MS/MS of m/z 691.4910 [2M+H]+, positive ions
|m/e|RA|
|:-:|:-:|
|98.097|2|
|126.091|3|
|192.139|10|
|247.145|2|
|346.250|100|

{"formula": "C20H31N3O2", "precursor_ion": "C40H63N6O4+", "smiles": "CCC1CCN(C(=O)NCc2ccc(OC3CCN(C)CC3)cc2)C1", "instrument": "Bruker timsTOF Pro 2", "collision_energy": "40 eV", "ccs": "282.0"}
